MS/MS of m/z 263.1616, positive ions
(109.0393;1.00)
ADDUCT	[M+H]+
CANDIDATE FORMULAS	C12H18N6O (+0.4 ppm), C14H21F3O (-0.5 ppm), C9H19FN6O2 (-3.9 ppm); 5 CHNOPSFCl formulas within 5 ppm
FORMULA	C12H18N6O
FRAGMENTS	109.0393 C5H5N2O+
RDBE	7
GROUPS	amide, pyrazole
SMILES	Cc1c(C(=O)N(C)Cc2ncn[nH]2)cnn1C(C)C
INSTRUMENT	Orbitrap ID-X
COLLISION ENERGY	NCE 60%
